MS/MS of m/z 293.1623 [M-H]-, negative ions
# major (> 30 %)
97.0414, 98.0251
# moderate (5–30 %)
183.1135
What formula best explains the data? C14H22N4O3
What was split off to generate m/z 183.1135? C5H6N2O
Which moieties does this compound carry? amide, lactam
Which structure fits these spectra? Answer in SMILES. Cc1noc(CCNC(=O)C2CC(=O)N(CC(C)C)C2)n1
Instrument: Bruker timsTOF Pro 2
Which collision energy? 40 eV
CCS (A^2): 178.3
